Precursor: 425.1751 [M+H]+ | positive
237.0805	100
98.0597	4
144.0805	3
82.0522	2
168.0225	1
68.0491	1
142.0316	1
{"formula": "C21H24N6O2S", "fragments": "237.0805 C10H13N4OS+, 144.0805 C10H10N+, 98.0597 C5H8NO+", "smiles": "O=C(NCCc1c[nH]c2ccccc12)C1CCCN1c1nnc(N2CCCC2=O)s1", "instrument": "Orbitrap ID-X", "collision_energy": "NCE 60%"}
